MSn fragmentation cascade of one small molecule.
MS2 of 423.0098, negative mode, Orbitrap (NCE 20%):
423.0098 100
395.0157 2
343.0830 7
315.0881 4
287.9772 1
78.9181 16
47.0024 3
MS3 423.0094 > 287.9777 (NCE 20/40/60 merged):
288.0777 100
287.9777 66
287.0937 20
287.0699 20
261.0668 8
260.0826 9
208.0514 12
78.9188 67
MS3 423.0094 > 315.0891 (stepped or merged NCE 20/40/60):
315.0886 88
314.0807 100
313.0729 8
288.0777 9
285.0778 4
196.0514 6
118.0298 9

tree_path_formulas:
C19H12BrN4O3- -(C7H5NO2)-> C12H7BrN3O-
C19H12BrN4O3- -(CHBrO)-> C18H11N4O2-
Ionization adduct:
[M-H]-
Elemental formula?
C19H13BrN4O3
Inferred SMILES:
Oc1cccc(-c2nc3cnc(Br)cn3c2Nc2ccc3c(c2)OCO3)c1
Which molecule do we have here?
3-{3-[(2H-1,3-BENZODIOXOL-5-YL)AMINO]-6-BROMOIMIDAZO[1,2-A]PYRAZIN-2-YL}PHENOL
